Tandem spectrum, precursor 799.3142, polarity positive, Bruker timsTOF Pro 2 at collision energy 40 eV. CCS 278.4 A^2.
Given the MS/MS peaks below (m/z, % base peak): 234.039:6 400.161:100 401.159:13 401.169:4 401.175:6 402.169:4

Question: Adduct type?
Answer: [2M+H]+
Question: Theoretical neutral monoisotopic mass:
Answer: 399.1529
Question: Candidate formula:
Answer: C20H22FN5OS
Question: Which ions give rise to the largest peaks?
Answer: 400.161 C20H23FN5OS+
